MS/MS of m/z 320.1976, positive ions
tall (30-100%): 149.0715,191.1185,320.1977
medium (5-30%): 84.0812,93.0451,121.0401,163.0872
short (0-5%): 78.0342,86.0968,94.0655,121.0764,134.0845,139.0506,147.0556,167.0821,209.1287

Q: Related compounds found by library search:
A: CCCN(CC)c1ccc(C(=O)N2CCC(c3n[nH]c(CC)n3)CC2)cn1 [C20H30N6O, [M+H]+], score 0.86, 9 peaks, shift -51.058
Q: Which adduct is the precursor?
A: [M+H]+
Q: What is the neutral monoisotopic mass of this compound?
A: 319.1896
Q: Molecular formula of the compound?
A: C17H25N3O3
Q: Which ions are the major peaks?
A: 191.1185 C11H15N2O+, 167.0821 C8H11N2O2+, 163.0872 C9H11N2O+, 149.0715 C8H9N2O+, 134.0845 C8H10N2+, 94.0655 C6H8N+, 84.0812 C5H10N+
Q: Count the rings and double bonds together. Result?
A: 7
Q: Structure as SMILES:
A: C(=O)(COC(=O)c1ccc(N(CC)CCC)nc1)N1CCCC1
Q: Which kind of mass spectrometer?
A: Bruker timsTOF Pro 2
Q: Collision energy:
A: stepped 20/40/60 eV
Q: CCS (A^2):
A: 186.8
